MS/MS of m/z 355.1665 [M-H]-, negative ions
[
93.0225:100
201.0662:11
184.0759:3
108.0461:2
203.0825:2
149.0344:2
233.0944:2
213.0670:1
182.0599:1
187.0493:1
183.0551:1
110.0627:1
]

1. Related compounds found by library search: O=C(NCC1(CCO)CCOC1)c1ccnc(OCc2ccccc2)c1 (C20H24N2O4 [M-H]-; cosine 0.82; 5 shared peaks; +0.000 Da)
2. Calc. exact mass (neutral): 356.1736
3. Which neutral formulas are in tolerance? C20H24N2O4 (+0.5 ppm), C18H26F2N2OS (+1.1 ppm), C19H27F2O2P (+5.9 ppm); 59 CHNOPSFCl formulas within 10 ppm
4. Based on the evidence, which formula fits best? C20H24N2O4
5. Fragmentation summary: 201.0662 C11H9N2O2-, 184.0759 C12H10NO-, 93.0225 C5H3NO-
6. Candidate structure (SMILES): COC1(CNC(=O)c2ccnc(OCc3ccccc3)c2)CCOCC1
7. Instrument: Bruker timsTOF Pro 2
8. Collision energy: 60 eV
9. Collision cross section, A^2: 198.3
